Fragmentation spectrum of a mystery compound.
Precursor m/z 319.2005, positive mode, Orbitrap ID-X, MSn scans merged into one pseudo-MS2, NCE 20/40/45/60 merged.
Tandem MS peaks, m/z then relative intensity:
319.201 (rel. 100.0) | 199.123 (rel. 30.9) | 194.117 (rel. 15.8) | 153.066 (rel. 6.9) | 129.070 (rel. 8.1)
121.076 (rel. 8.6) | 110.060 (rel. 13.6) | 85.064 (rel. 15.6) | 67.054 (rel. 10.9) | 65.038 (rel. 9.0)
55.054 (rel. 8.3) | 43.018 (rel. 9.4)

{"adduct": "[M+H]+", "formula": "C18H26N2O3", "name": "N-cyclohexyl-N'-[4-(tetrahydro-2-furanylmethoxy)phenyl]urea", "smiles": "O=C(Nc1ccc(OCC2CCCO2)cc1)NC1CCCCC1"}
